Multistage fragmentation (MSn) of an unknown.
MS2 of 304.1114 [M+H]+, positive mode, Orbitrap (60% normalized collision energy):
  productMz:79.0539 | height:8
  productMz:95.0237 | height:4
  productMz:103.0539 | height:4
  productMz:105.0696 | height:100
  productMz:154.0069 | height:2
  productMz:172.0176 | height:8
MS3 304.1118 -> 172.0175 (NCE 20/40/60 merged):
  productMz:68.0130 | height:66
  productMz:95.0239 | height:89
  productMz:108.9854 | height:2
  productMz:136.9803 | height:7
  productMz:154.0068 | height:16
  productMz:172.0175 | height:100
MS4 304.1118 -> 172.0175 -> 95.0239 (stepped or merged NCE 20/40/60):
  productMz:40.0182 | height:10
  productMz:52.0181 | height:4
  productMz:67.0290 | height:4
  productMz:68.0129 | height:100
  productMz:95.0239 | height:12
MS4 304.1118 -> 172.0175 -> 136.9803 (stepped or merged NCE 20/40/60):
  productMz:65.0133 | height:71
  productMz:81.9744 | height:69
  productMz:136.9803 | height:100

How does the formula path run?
C15H18N3O2S+ -(C10H12)-> C5H6N3O2S+ -(H5NO)-> C5HN2OS+
Formula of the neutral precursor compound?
C15H17N3O2S
Structure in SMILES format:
CCOC(=O)c1cnc(SCc2ccc(C)cc2)nc1N
